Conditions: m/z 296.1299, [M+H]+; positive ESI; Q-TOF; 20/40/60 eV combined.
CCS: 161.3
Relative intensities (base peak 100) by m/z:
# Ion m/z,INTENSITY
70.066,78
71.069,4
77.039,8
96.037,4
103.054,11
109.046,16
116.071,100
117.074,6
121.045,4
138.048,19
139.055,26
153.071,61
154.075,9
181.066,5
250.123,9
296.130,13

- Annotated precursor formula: C15H19FNO4+
- Assigned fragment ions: 250.123 C14H17FNO2+, 153.071 C9H10FO+, 139.055 C8H8FO+, 138.048 C8H7FO+, 116.071 C5H10NO2+, 109.046 C7H6F+, 103.054 C8H7+, 70.066 C4H8N+
- m/z 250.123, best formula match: C14H17FNO2+
- Parent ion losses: CH2O2 (formic acid (or H2O + CO)) to 250.123
- Substructure-indicative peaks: 109.046 = fluorobenzyl, 77.039 = phenyl, 70.066 = pyrrolinium (proline/pyrrolidine immonium)
- Top-ranked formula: C15H18FNO4
- Structural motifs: carboxylic acid; amide; methoxy; benzene ring; pyrrolidine; aryl fluoride
- Resolved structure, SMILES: C(=O)(CCc1cccc(OC)c1F)N1CCCC1C(=O)O
